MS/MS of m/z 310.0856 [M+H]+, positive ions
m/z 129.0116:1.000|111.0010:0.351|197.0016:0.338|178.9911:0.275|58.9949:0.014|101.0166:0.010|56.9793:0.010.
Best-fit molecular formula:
C13H15N3O4S
Unsaturation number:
8
Annotation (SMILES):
CC(C)CC(NC(=O)c1cnc2sccn2c1=O)C(=O)O
Instrument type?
Orbitrap ID-X
Energy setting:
NCE 60
